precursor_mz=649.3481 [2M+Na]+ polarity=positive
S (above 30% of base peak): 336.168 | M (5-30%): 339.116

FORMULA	C18H23N3O2
FRAGMENTS	336.168 C18H23N3NaO2+
INSTRUMENT	Bruker timsTOF Pro 2
COLLISION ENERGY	40 eV
CCS	263.7
